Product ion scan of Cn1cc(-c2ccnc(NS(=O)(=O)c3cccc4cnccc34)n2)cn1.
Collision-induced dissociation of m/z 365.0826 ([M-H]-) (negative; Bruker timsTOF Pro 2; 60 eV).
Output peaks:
#, mass, Abund, Annotation
1, 89.0143, 0.12, 
2, 90.0100, 0.21, C4N3-
3, 92.0255, 0.24, C4H2N3-
4, 106.0418, 0.06, 
5, 120.0552, 0.06, 
6, 131.0347, 0.24, 
7, 142.0657, 0.06, 
8, 143.0612, 0.60, 
9, 144.0448, 0.17, 
10, 158.0457, 0.10, C7H4N5-
11, 167.0614, 0.31, 
12, 168.0570, 0.39, 
13, 169.0756, 0.07, 
14, 172.0631, 0.36, C8H6N5-
15, 192.0561, 0.29, 
16, 216.0571, 0.13, 
17, 243.0675, 0.63, 
18, 257.0831, 0.05, 
19, 258.0790, 1.00, 
20, 285.0877, 0.05, 
Collision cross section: 180.8
